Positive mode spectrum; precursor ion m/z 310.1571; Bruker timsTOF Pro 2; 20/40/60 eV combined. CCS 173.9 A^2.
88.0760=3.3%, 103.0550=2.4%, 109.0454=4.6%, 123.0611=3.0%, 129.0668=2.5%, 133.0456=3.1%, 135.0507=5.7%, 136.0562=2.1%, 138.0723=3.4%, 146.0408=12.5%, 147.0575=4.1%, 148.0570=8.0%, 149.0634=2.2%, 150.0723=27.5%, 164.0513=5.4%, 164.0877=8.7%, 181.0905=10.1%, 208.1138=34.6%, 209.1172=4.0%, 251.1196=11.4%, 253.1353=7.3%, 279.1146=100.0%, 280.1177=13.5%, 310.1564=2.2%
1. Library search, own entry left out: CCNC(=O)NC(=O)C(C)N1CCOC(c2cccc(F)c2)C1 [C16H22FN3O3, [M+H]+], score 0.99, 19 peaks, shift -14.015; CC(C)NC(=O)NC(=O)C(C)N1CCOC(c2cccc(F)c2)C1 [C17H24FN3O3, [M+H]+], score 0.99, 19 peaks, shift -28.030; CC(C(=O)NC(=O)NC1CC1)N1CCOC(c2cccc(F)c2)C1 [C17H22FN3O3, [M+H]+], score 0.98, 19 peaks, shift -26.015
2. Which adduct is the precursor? [M+H]+
3. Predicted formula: C15H20FN3O3
4. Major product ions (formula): 279.1146 C14H16FN2O3+, 251.1196 C13H16FN2O2+, 208.1138 C12H15FNO+, 181.0905 C10H12FNO+, 164.0877 C10H11FN+, 150.0723 C9H9FN+, 148.0570 C9H7FN+, 146.0408 C9H5FN+
5. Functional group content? amide; imide; tertiary amine; urea; benzene ring; morpholine; aryl fluoride
6. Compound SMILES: CNC(=O)NC(=O)C(C)N1CCOC(c2cccc(F)c2)C1
